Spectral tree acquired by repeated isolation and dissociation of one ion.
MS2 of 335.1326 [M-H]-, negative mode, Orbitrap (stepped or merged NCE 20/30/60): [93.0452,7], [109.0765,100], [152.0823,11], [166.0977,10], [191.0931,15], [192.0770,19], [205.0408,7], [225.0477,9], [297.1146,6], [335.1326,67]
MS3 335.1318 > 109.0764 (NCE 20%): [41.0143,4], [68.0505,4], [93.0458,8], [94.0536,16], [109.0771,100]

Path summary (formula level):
C16H17F2N4O2- -(C10H8F2N2O2)-> C6H9N2-
formula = C16H18F2N4O2
smiles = CCc1nc(N)n(CC(=O)NCc2ccc(F)cc2F)c(=O)c1C
